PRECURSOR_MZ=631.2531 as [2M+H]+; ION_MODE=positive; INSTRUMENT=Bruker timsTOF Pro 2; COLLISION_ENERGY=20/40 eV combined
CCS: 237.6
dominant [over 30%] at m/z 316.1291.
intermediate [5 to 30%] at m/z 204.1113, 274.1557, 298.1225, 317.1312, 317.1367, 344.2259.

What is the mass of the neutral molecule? 315.1219. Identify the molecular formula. C16H17N3O4. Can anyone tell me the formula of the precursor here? C32H35N6O8+. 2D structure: CCN(Cc1nc2ccccc2c(=O)[nH]1)C(=O)C1CC1C(=O)O.
